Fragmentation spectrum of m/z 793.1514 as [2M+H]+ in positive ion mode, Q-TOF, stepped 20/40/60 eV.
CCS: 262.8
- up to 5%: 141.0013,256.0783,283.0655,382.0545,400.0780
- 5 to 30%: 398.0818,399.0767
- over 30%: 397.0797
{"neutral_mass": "396.0715", "precursor_ion": "C38H33N8O4S4+", "fragments": "283.0655 C14H11N4OS+", "formula": "C19H16N4O2S2", "rdbe": "14", "groups": "amide; methoxy; benzene ring; thiophene; imidazole; thiazole", "smiles": "COc1ccsc1C(=O)Nc1nc(-c2ccccc2)c(-c2nccn2C)s1"}
